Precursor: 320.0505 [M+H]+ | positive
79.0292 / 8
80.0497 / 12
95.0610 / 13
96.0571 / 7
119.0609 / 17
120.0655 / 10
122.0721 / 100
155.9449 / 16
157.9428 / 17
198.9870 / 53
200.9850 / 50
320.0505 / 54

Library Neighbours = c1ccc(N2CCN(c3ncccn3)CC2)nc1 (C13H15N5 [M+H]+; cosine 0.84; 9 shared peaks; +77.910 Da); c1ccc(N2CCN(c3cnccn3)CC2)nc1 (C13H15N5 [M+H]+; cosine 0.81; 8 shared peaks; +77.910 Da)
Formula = C13H14BrN5
Name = 2-[4-(5-bromopyridin-2-yl)piperazin-1-yl]pyrimidine
Smiles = Brc1ccc(N2CCN(c3ncccn3)CC2)nc1
Instrument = Bruker timsTOF Pro 2
Collision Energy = 20/40/60 eV combined
Ccs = 165.8
